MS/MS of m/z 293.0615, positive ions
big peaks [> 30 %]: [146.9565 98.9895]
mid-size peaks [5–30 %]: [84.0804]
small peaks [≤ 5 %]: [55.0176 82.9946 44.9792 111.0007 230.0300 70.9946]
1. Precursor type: [M+NH4]+
2. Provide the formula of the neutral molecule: C10H13NO4S2
3. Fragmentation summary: 230.0300 C9H12NO2S2+; 146.9565 C4H3O2S2+; 84.0804 C5H10N+; 82.9946 C4H3S+; 55.0176 C3H3O+
4. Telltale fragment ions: 84.0804 = tetrahydropyridinium (piperidine type)
5. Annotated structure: O=C(O)C1CCCCN1S(=O)(=O)c1cccs1
6. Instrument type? Orbitrap ID-X
7. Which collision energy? NCE 60%
